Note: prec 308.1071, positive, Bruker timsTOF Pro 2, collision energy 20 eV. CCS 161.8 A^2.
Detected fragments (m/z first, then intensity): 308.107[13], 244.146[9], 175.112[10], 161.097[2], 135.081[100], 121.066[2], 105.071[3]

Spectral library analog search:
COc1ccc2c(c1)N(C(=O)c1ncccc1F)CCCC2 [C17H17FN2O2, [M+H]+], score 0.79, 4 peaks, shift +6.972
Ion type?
[M+H]+
Based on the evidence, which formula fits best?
C14H17N3O3S
Fragment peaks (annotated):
135.081 C9H11O+, 105.071 C8H9+
Compute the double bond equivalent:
8
Can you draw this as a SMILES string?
COc1ccc(CCS(=O)(=O)c2nncn2C2CC2)cc1
